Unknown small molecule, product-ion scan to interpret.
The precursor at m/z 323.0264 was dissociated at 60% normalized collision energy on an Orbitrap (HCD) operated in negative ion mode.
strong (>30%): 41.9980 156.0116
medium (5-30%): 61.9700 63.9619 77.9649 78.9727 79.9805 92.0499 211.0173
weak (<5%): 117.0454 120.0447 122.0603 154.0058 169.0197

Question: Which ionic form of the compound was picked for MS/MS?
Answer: [M-H]-
Question: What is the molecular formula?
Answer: C14H13ClN2O3S
Question: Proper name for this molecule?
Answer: 2-chloro-N-(4-sulfamoylbenzyl)benzamide
Question: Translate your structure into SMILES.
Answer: NS(=O)(=O)c1ccc(CNC(=O)c2ccccc2Cl)cc1
